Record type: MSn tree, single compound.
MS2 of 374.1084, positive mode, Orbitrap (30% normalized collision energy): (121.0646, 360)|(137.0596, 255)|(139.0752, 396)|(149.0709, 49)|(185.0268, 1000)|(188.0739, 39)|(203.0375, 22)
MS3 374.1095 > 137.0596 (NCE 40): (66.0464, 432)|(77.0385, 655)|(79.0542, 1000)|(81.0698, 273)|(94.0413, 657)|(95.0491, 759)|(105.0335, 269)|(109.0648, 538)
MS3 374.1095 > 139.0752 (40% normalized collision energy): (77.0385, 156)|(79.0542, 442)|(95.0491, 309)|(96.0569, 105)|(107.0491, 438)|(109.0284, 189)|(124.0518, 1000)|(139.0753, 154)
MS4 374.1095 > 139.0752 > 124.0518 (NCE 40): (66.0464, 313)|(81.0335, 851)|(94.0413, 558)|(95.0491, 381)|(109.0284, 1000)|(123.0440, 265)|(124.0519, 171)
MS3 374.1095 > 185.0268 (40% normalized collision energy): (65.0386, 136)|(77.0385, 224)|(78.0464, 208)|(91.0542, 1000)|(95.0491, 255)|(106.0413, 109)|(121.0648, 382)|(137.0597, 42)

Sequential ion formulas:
C16H24NO5S2+ -(C8H15NO2S)-> C8H9O3S+
PRECURSOR_TYPE:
[M+H]+
What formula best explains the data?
C16H23NO5S2
Report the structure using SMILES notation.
COc1ccc(S(=O)(=O)N2CCCC3(CCS(=O)(=O)C3)C2)c(C)c1
